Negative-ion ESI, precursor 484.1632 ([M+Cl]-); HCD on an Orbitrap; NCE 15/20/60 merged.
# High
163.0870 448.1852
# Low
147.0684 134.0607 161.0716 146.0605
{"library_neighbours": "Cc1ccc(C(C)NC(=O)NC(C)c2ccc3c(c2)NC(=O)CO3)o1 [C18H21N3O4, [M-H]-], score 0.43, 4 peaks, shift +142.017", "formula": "C23H26F3N3O3", "groups": "urea, benzene ring, pyridine, trifluoromethyl", "smiles": "O=C(NCc1cc2c([nH]c1=O)CCC2)NC(c1cccc(C(F)(F)F)c1)C1CCOCC1"}
